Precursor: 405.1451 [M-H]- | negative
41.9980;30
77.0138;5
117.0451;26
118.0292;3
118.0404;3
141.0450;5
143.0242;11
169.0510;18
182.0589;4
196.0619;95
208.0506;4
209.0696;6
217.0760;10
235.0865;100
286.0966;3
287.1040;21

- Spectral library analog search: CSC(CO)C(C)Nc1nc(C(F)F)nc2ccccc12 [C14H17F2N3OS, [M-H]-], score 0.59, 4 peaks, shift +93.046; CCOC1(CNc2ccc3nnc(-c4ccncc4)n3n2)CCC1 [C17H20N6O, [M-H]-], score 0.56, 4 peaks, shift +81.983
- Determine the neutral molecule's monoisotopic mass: 406.1542
- Identify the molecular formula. C24H18N6O
- Can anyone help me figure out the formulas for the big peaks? 287.1040 C16H11N6-; 196.0619 C10H6N5-; 41.9980 CNO-
- Interpret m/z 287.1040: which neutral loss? C8H6O
- Marker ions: 41.9980 = cyanate
- Substructures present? amide, benzene ring, pyridine
- In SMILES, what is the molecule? Cc1ccccc1C(=O)Nc1ccc(-c2ccc3nnc(-c4ccccn4)n3n2)cc1
- MS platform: Orbitrap ID-X
- Which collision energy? NCE 60
